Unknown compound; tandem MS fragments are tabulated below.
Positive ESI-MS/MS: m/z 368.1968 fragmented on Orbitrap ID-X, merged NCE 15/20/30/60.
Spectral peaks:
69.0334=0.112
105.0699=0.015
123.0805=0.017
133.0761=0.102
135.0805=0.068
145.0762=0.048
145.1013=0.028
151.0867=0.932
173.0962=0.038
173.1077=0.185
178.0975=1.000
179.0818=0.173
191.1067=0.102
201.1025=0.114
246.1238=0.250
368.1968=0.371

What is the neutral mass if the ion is [M+H]+? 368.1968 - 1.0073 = 367.1895 Da.
Within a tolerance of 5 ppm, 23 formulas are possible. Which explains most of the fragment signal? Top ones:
C21H25N3O3 -0.2 ppm, 100%
C15H26N7O2P +2.6 ppm, 100%
C18H26FN3O4 -3.3 ppm, 100%
Parsimony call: C21H25N3O3 (-0.2 ppm, RDBE 11) beats C15H26N7O2P, which covers the fragments equally but needs more heteroatom kinds.
The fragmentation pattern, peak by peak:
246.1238 C13H16N3O2+, loss of C8H10O
201.1025 C12H13N2O+, loss of C9H13NO2
191.1067 C12H15O2+, loss of C9H11N3O
178.0975 C9H12N3O+, loss of C12H14O2
173.1077 C11H13N2+, loss of C10H13NO3
151.0867 C8H11N2O+, loss of C13H15NO2
135.0805 C9H11O+, loss of C12H15N3O2
133.0761 C8H9N2+, loss of C13H17NO3
69.0334 C4H5O+, loss of C17H21N3O2
Give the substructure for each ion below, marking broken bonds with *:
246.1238 *CCCC(=O)N1CCCc2ccc(C(N)=O)nc21
201.1025 *CCCC(=O)N1CCCc2ccc(*)nc21
191.1067 *C(=O)CCCOc1ccc(C)c(C)c1
178.0975 *N1CCCc2ccc(C(N)=O)nc21
Result: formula C21H25N3O3, SMILES Cc1ccc(OCCCC(=O)N2CCCc3ccc(C(N)=O)nc32)cc1C
